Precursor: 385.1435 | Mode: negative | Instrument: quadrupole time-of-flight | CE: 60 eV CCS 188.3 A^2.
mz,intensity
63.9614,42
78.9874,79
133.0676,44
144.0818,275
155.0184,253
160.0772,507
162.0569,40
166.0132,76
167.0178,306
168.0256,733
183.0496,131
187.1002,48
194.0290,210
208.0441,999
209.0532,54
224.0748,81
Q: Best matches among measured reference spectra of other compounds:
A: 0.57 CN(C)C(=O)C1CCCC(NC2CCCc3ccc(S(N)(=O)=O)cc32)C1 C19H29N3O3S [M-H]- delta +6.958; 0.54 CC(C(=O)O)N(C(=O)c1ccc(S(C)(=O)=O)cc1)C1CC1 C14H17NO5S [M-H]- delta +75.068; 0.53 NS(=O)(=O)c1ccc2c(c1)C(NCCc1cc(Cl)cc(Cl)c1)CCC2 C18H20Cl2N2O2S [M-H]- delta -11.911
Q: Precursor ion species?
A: [M+HCOO]-
Q: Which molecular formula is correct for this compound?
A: C16H24N2O4S
Q: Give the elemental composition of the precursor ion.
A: C17H25N2O6S-
Q: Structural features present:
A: amide; sulfone; alcohol; tertiary amine; benzene ring; piperidine
Q: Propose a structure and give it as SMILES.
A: CC(c1ccc(S(C)(=O)=O)cc1)N1CCC(NC(=O)CO)CC1
